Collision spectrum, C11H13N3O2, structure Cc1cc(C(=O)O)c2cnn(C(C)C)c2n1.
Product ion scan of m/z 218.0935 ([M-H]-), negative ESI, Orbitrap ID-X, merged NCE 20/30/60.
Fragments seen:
**tall [over 30%]** 174.1033 [C10H12N3-]
**medium [5 to 30%]** 131.0487 [C7H5N3-], 116.0253 [C6H2N3-], 218.0933 [C11H12N3O2-], 132.0690
**short [up to 5%]** 134.0360 [C6H4N3O-], 131.0611, 120.0202
